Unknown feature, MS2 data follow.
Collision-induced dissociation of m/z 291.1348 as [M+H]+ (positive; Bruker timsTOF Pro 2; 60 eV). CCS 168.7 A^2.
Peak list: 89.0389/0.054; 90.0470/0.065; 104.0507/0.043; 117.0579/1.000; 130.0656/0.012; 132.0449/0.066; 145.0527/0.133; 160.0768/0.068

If [M+H]+ is correct, the neutral compound is 291.1348 - 1.0073 = 290.1275 Da.
10 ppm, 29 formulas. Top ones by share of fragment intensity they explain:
C15H18N2O4 +3.0 ppm, 100%
C13H15FN6O -5.6 ppm, 100%
C9H19N6O3P +6.5 ppm, 95%
C15H19ClN4 -7.9 ppm, 100%
Fragments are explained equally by C15H18N2O4 and C15H19ClN4; identified formula C15H18N2O4 (+3.0 ppm, RDBE 8).
Product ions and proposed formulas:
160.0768 C10H10NO+, loss of C5H9NO3
145.0527 C9H7NO+, loss of C6H12NO3
132.0449 C8H6NO+, loss of C7H13NO3
117.0579 C8H7N+, loss of C7H12NO4
104.0507 C7H6N+, loss of C8H13NO4
It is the C15H18N2O4 compound drawn as COc1ccc2c(ccn2CC(=O)NC(C)CC(=O)O)c1.
Because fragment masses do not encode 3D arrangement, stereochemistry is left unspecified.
